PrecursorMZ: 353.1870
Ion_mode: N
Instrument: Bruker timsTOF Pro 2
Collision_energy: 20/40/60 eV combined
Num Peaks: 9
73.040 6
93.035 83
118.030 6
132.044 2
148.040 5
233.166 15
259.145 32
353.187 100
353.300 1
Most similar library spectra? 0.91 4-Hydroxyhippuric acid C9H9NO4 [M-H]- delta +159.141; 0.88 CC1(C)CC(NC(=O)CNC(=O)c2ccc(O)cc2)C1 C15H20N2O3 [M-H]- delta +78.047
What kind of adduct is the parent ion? [M-H]-
State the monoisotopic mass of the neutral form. 354.1943
What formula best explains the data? C21H26N2O3
What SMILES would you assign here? CC(C)C(CNC(=O)CNC(=O)c1ccc(O)cc1)Cc1ccccc1
